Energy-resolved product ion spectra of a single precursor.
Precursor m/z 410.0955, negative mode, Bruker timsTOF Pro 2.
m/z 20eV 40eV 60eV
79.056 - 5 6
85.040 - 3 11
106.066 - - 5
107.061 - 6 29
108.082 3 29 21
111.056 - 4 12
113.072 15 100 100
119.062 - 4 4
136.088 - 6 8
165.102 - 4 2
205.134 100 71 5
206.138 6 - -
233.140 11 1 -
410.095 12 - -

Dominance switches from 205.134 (C12H17N2O-) to 113.072 (C5H9N2O-) across the collision energy range.
1. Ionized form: [M-H]-
2. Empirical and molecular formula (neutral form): C16H21N5O4S2
3. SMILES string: C#CCCC1(CCNC(=O)C2CCCN2S(=O)(=O)c2sc(=O)[nH]c2C)N=N1
